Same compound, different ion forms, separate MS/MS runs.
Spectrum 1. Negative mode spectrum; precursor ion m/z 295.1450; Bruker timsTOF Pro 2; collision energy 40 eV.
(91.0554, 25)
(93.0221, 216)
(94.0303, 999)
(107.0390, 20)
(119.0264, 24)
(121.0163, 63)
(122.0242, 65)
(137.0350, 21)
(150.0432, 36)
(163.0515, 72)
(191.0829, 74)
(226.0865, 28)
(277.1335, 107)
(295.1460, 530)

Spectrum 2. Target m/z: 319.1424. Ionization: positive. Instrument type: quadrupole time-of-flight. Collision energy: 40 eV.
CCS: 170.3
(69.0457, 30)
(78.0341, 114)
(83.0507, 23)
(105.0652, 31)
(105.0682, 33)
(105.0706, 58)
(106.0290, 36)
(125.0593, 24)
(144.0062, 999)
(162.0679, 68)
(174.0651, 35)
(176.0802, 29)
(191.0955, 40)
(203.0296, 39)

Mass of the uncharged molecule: 296.1523 from 295.1450 as [M-H]-, 296.1532 from 319.1424 as [M+Na]+.
Q: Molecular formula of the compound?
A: C18H20N2O2
Q: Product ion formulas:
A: from the [M+Na]+ precursor, 191.0955 C11H13NO2+; 144.0062 C6H3NNaO2+; 106.0290 C6H4NO+; 105.0706 C8H9+; 78.0341 C5H4N+
Q: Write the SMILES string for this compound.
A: O=C(c1cccnc1O)N1CCCC1CCc1ccccc1
